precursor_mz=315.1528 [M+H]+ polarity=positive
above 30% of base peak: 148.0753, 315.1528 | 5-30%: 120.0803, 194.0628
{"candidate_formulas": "C10H24ClFN6S (-0.2 ppm), C18H22N2OS (+0.8 ppm), C10H18N8O4 (+1.3 ppm), C15H20F2N2O3 (+4.2 ppm); 19 CHNOPSFCl formulas within 5 ppm", "formula": "C18H22N2OS", "fragments": "194.0628 C10H12NOS+, 148.0753 C9H10NO+, 120.0803 C8H10N+", "groups": "amide; aniline nitrogen; benzene ring; piperidine; thiophene", "smiles": "CN(C)c1cccc(C(=O)N2CCC(c3ccsc3)CC2)c1", "instrument": "Orbitrap ID-X", "collision_energy": "30% (normalized)"}
